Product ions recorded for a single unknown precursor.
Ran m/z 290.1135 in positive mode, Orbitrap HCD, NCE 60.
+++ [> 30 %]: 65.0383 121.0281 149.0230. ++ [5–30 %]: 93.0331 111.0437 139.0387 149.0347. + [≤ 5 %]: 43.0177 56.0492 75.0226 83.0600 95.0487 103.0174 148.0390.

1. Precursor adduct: [M+H]+
2. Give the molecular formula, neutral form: C14H15N3O4
3. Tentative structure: CCC(NC(=O)c1cccc(C(=O)O)c1)c1noc(C)n1
